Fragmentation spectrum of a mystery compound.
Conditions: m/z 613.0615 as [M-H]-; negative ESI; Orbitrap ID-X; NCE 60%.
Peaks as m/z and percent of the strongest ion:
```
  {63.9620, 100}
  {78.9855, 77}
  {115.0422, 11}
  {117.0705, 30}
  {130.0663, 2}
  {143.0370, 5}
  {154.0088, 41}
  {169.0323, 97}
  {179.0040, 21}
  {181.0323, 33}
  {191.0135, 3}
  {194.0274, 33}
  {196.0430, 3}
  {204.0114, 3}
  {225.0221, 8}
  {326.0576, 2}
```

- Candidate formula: C29H24Cl2N2O7S
- Name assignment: Lifitegrast
- Translate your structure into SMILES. CS(=O)(=O)c1cccc(CC(NC(=O)c2c(Cl)cc3c(c2Cl)CCN(C(=O)c2ccc4ccoc4c2)C3)C(=O)O)c1
